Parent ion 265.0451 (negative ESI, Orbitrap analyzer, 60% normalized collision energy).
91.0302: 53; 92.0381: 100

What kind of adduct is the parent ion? [M-H]-. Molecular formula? C12H11FN2O2S. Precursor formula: C12H10FN2O2S-. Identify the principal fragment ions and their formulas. 92.0381 C5H4N2-, 91.0302 C5H3N2-. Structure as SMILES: O=S(=O)(Cc1ccc(F)cc1)Nc1cccnc1.
